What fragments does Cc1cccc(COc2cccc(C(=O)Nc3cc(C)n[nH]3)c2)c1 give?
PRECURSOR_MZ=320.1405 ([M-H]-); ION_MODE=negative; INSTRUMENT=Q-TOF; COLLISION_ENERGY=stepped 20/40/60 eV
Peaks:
92.0272:17 <C4H2N3->|122.0357:29 <C5H4N3O->|172.0610:3|187.0744:4|199.0392:15 <C10H5N3O2->|214.0625:80 <C11H8N3O2->|215.0699:100 <C11H9N3O2->|320.1410:98 <C19H18N3O2->
CCS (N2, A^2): 188.5
